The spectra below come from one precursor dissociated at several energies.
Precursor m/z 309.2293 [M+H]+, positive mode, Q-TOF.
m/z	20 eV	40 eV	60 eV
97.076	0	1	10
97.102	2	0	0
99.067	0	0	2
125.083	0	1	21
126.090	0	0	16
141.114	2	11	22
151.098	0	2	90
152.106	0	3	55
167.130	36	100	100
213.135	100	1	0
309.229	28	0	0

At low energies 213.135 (C9H17N4O2+) dominates the spectrum; 167.130 (C8H15N4+) does so at high energies.
1. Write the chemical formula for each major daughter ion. 213.135 C9H17N4O2+, 167.130 C8H15N4+, 152.106 C9H14NO+, 151.098 C7H11N4+, 141.114 C6H13N4+, 126.090 C7H12NO+, 125.083 C5H9N4+
2. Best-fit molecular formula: C16H28N4O2
3. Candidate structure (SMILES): CC(OC1CCCCCC1)C(=O)Nc1nc(C(C)C)nn1C
